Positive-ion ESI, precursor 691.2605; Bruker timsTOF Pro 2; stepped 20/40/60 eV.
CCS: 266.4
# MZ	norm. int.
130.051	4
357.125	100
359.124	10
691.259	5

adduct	[2M+Na]+
formula	C17H22N2O3S
smiles	c1ccc(C)c(NS(=O)(=O)c2cc(C(C)C)c(C)cc2OC)n1
